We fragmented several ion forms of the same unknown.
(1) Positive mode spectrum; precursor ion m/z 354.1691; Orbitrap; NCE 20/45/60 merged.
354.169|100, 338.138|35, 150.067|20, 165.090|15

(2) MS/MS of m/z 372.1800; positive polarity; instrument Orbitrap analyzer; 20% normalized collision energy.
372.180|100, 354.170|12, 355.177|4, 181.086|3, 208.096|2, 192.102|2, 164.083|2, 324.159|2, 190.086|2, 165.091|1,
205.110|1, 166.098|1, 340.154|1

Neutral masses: 371.1724 from 354.1691 as [M+H-H2O]+, 371.1727 from 372.1800 as [M+H]+.
{"formula": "C21H25NO5", "fragments": "from the [M+H-H2O]+ precursor, 338.138 C20H20NO4+; 165.090 C10H13O2+; 150.067 C9H10O2+", "class": "Alkaloids and derivatives / Protoberberine alkaloids and derivatives", "smiles": "COc1cc2c(cc1OC)C1Cc3ccc(OC)c(OC)c3C[N+]1([O-])CC2", "reported_from": "Stephania rotunda, Stephania glabra, Berberis nummularia, Berberis integerrima and 2 more"}
